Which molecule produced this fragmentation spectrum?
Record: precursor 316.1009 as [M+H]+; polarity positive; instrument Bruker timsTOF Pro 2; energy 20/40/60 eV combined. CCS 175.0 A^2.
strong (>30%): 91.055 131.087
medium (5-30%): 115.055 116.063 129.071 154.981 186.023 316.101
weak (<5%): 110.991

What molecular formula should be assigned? C17H17NO3S
Identify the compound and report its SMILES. CN(C(=O)c1ccc(C(=O)O)s1)C1CCc2ccccc2C1
